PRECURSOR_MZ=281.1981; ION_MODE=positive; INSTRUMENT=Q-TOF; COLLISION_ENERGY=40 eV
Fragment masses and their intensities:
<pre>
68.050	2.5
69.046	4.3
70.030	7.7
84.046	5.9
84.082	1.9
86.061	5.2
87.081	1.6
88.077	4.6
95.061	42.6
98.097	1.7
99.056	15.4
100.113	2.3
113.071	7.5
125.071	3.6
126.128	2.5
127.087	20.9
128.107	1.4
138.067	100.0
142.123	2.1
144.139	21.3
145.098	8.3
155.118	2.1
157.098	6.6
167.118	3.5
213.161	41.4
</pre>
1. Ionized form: [M+H]+
2. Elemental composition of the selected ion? C14H25N4O2+
3. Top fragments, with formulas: 213.161 C11H21N2O2+, 145.098 C6H13N2O2+, 144.139 C8H18NO+, 138.067 C6H8N3O+, 127.087 C6H11N2O+, 99.056 C4H7N2O+, 95.061 C5H7N2+, 70.030 C3H4NO+
4. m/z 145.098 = C6H13N2O2+
5. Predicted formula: C14H24N4O2
6. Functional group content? urea, pyrazole
7. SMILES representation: CC(C)C1CN(C(=O)NCCn2cccn2)CCCO1
8. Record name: 2-(propan-2-yl)-N-[2-(1H-pyrazol-1-yl)ethyl]-1,4-oxazepane-4-carboxamide
